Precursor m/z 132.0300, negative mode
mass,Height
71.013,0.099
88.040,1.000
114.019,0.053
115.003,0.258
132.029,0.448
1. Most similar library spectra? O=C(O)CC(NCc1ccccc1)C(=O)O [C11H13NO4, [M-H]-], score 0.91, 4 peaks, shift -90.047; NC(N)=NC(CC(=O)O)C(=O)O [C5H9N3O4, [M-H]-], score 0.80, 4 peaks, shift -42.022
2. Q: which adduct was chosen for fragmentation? [M-H]-
3. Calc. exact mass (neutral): 133.0375
4. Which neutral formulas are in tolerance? C4H7NO4 (-1.7 ppm)
5. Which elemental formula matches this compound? C4H7NO4
6. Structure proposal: C(=O)(O)C(N)CC(=O)O
7. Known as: L-aspartic acid
8. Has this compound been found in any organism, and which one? Caenorhabditis elegans, Homo sapiens and others
9. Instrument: Orbitrap ID-X
10. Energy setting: NCE 20
